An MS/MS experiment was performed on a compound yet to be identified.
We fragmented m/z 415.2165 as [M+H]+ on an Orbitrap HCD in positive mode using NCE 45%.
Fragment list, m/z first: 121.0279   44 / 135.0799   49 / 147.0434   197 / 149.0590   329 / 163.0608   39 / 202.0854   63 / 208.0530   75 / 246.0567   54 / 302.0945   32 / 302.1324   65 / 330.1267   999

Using [M+H]+, the arithmetic 415.2165 - 1.0073 gives 414.2092 Da for M.
Within 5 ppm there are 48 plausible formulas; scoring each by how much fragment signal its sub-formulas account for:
C13H32FN8O2PS +0.4 ppm, 96%
C22H30N4O2S +0.7 ppm, 100%
C14H26N10O5 +1.1 ppm, 100%
C17H31ClN8S +2.7 ppm, 98%
C19H28F2N4O4 +3.3 ppm, 100%
Although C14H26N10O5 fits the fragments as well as C22H30N4O2S does, the formula is C22H30N4O2S (+0.7 ppm, RDBE 10).
Top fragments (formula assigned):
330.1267 C17H20N3O2S+, loss of piperidine (C5H11N)
302.1324 C16H20N3OS+, loss of C6H11NO
208.0530 C9H10N3OS+, loss of C13H21NO
202.0854 C12H12NO2+, loss of C10H19N3S
149.0590 C9H9O2+, loss of C13H22N4S
147.0434 C9H7O2+, loss of C13H24N4S
121.0279 C7H5O2+, loss of C15H26N4S
Structural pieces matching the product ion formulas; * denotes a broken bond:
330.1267 *Cc1csc(N2CCN(C(=O)c3ccc(OCC)cc3)CC2)n1
208.0530 *Cc1csc(N2CCN(C(*)=O)CC2)n1
149.0590 *C(=O)c1ccc(OCC)cc1
147.0434 *C(=O)c1ccc(OCC)cc1
Structure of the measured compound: 1-(4-ETHOXYBENZOYL)-4-{4-[(PIPERIDIN-1-YL)METHYL]-1,3-THIAZOL-2-YL}PIPERAZINE, C22H30N4O2S, CCOc1ccc(C(=O)N2CCN(c3nc(CN4CCCCC4)cs3)CC2)cc1.
